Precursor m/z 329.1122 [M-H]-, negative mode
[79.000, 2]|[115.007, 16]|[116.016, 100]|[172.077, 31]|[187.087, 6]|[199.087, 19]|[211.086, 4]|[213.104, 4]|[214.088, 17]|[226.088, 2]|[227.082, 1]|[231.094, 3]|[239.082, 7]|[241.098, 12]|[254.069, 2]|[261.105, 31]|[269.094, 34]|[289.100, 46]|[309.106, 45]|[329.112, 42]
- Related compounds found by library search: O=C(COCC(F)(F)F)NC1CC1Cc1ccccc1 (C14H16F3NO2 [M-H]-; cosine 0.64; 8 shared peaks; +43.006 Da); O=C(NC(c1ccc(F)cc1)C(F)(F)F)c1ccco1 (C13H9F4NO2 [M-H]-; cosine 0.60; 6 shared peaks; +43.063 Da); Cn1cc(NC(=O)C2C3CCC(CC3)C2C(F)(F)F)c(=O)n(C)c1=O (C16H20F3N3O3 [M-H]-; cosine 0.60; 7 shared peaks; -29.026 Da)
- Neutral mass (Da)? 330.1191
- So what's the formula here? C15H17F3N2O3
- Predicted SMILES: CC(NC(=O)COCC(F)(F)F)c1ccc2c(c1)CCC(=O)N2
- Which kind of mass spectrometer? Bruker timsTOF Pro 2
- CE: 20 eV
- CCS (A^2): 178.6
